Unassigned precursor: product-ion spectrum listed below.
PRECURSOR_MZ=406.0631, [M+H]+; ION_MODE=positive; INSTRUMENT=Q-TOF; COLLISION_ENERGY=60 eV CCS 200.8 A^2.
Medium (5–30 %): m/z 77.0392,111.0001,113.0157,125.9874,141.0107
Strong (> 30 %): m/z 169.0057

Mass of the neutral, [M+H]+ basis: 406.0631 - 1.0073 = 405.0558 Da
10 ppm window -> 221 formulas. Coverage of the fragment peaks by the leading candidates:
C11H7F4N9O4 +0.3 ppm, 100%
C26H12ClNO2 +0.4 ppm, 100%
C18H16ClN3O4S +2.0 ppm, 100%
Candidates C18H16ClN3O4S and C11H7F4N9O4 explain the spectrum equally; C18H16ClN3O4S is correct (+2.0 ppm, RDBE 12).
My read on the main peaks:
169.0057 C8H6ClO2+, loss of C10H11N3O2S
141.0107 C7H6ClO+, loss of C11H11N3O3S
113.0157 C6H6Cl+, loss of C12H11N3O4S
111.0001 C6H4Cl+, loss of C12H13N3O4S
77.0392 C6H5+, loss of C12H12ClN3O4S; phenyl
For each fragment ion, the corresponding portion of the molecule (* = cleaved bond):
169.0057 *C(=O)c1ccc(OC)c(Cl)c1
141.0107 *c1ccc(OC)c(Cl)c1
113.0157 *c1ccc(*)c(Cl)c1
111.0001 *c1ccc(*)c(Cl)c1
Match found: C18H16ClN3O4S / COc1ccc(C(=O)Nc2nc(-c3ccc(OC)c(OC)c3)ns2)cc1Cl
